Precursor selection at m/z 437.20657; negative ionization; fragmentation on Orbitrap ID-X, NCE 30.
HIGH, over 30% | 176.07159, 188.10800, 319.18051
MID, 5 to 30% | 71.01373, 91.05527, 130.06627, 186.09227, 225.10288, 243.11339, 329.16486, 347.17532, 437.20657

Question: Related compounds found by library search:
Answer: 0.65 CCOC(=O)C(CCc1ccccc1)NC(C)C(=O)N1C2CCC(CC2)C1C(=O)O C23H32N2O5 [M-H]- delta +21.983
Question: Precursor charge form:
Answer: [M-H]-
Question: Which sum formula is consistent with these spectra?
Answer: C25H30N2O5
Question: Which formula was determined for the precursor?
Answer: C25H29N2O5-
Question: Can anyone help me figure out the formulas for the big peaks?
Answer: 347.17532 C22H23N2O2-, 319.18051 C21H23N2O-, 243.11339 C14H15N2O2-, 188.10800 C12H14NO-, 186.09227 C12H12NO-, 176.07159 C10H10NO2-, 130.06627 C9H8N-, 91.05527 C7H7-
Question: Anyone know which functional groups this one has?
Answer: carboxylic acid, ester, amide, secondary amine, benzene ring
Question: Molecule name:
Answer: quinapril
Question: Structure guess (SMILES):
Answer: CCOC(=O)C(CCc1ccccc1)NC(C)C(=O)N1Cc2ccccc2CC1C(=O)O
